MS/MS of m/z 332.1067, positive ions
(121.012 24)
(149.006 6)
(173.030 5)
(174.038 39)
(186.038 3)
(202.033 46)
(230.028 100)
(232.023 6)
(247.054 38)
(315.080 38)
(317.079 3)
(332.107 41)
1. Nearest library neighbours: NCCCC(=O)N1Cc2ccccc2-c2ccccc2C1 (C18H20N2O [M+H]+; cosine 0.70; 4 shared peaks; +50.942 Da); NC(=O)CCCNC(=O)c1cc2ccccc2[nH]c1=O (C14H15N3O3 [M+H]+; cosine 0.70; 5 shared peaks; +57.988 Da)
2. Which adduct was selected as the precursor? [M+H]+
3. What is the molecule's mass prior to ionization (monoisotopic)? 331.0991
4. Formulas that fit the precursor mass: C16H17N3O3S (+1.1 ppm), C9H11F6N7 (+4.3 ppm), C9H14FN9O2S (+5.7 ppm), C8H22ClN7OS2 (-6.5 ppm), C18H15F2NO3 (-7.8 ppm); 66 CHNOPSFCl formulas within 10 ppm
5. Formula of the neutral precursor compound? C16H17N3O3S
6. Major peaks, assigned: 230.028 C12H8NO2S+; 202.033 C11H8NOS+; 174.038 C10H8NS+
7. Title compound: 2-hydroxy-5-{2-[2-(2-oxopyrrolidin-1-yl)ethyl]-1,3-thiazol-4-yl}benzamide
8. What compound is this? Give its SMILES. NC(=O)c1cc(-c2csc(CCN3CCCC3=O)n2)ccc1O
9. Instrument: Bruker timsTOF Pro 2
10. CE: 20/40/60 eV combined
11. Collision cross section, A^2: 175.8
